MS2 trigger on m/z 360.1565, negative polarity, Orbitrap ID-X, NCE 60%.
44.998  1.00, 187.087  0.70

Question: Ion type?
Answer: [M+HCOO]-
Question: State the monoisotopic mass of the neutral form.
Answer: 315.1583
Question: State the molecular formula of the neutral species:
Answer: C17H21N3O3
Question: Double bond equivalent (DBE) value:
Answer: 9
Question: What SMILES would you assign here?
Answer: O=C(NCC1CCCO1)Nc1cc2c3c(c1)CCN3C(=O)CC2
